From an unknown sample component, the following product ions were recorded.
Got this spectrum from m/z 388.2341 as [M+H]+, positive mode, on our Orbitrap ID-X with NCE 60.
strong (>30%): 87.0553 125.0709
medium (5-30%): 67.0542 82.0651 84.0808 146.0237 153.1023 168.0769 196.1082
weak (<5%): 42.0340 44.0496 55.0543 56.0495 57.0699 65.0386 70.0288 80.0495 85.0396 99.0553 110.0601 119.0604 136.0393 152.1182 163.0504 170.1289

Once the [M+H]+ adduct is accounted for, M = 388.2341 - 1.0073 = 387.2268 Da.
Neutral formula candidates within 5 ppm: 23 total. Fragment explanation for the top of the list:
C20H29N5O3 -0.6 ppm, 100%
C15H30ClN9O +1.7 ppm, 100%
C14H30N9O2P +2.1 ppm, 97%
Equal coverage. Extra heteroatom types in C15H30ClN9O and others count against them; C20H29N5O3 stands (-0.6 ppm, RDBE 9).
Subformula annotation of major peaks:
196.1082 C9H14N3O2+, loss of C11H16N2O
168.0769 C7H10N3O2+, loss of C13H20N2O
153.1023 C8H13N2O+, loss of C12H17N3O2
125.0709 C6H9N2O+, loss of C14H21N3O2
87.0553 C3H7N2O+, loss of C17H23N3O2
Formula C20H29N5O3 - structure CC(C)(C)NC(=O)c1cccc(NC(=O)N2CCC(N3CCNC3=O)CC2)c1.
